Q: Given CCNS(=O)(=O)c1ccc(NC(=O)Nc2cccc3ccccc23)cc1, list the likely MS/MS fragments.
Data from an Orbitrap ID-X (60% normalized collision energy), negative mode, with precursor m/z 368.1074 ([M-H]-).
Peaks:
* 63.9619=19 [O2S-]
* 64.9697=24 [HO2S-]
* 88.9935=6 [C2H3NOS-]
* 91.0421=21 [C6H5N-]
* 92.0499=100 [C6H6N-]
* 104.0374=8 [C6H4N2-]
* 107.0040=38 [C2H5NO2S-]
* 107.0370=65
* 121.9911=53
* 133.0401=9 [C7H5N2O-]
* 142.0654=36
* 155.0038=88 [C6H5NO2S-]
* 159.0558=5
* 161.0712=13
* 199.0537=55 [C8H11N2O2S-]
* 225.0329=12 [C9H9N2O3S-]
